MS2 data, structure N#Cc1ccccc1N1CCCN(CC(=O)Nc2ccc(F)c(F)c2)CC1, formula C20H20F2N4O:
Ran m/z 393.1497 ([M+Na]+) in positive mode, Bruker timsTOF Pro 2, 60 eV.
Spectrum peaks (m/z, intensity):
dominant, above 30% of base peak: 147.0562 [C8H7N2O+] 120.0806 [C8H10N+] 119.0601 [C7H7N2+] 93.0692
intermediate, 5-30%: 119.0554 65.0379 [C5H5+] 148.0401 77.0394 249.1027 207.1023 106.0754
